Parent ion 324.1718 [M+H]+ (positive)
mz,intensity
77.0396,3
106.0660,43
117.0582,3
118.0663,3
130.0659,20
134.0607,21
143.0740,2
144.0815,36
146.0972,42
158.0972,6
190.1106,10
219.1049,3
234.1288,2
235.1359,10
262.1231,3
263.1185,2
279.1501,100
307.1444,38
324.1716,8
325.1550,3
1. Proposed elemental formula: C19H21N3O2
2. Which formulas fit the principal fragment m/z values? 307.1444 C19H19N2O2+, 279.1501 C18H19N2O+, 235.1359 C17H17N+, 146.0972 C10H12N+, 144.0815 C10H10N+, 134.0607 C8H8NO+, 130.0659 C9H8N+, 106.0660 C7H8N+
3. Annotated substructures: amide; aniline nitrogen; benzene ring
4. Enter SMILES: c1cc(CN2c3ccccc3C(C(N)=O)CC2C)ccc1C(N)=O
5. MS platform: Bruker timsTOF Pro 2
6. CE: stepped 20/40/60 eV
7. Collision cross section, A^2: 178.0
